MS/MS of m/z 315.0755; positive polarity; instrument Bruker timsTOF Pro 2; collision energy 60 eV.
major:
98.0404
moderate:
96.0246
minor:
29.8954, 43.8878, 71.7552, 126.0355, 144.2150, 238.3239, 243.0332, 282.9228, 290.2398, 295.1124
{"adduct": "[M+H]+", "formula": "C14H10F4N2O2", "name": "2-(5-fluoro-2-oxo-1,2-dihydropyridin-1-yl)-N-[2-(trifluoromethyl)phenyl]acetamide", "smiles": "O=C(Cn1cc(F)ccc1=O)Nc1ccccc1C(F)(F)F"}
